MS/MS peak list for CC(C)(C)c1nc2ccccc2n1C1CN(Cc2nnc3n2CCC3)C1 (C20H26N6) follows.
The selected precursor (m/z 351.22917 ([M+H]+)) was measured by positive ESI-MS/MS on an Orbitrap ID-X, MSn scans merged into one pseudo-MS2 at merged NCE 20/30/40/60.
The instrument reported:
                MZ  RelativeIntensity         annotation
          55.04160                 75             C3H5N+
          68.04931                149             C4H6N+
          95.06022                123
         109.07588                 62
         122.07100                305            C6H8N3+
         149.09462                178           C8H11N3+
         177.11337                999           C9H13N4+
         351.22914                358          C20H27N6+
